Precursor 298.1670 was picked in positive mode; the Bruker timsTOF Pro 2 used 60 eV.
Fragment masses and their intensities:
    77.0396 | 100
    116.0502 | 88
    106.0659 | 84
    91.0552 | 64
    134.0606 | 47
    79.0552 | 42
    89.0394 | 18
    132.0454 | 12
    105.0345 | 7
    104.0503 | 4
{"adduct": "[M+H]+", "diagnostic_ions": "105.0345 = benzoyl; 77.0396 = phenyl", "formula": "C16H19N5O", "rdbe": "10", "smiles": "CNc1ccccc1C(=O)N1CCN(c2cnccn2)CC1"}
